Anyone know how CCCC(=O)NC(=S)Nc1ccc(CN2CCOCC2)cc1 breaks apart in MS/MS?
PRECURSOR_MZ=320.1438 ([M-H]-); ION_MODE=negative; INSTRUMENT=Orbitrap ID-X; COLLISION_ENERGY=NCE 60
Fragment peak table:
> 30 %: 41.998 [CNO-] / 86.060 | 5–30 %: 57.975 [CNS-] / 130.053 / 216.112
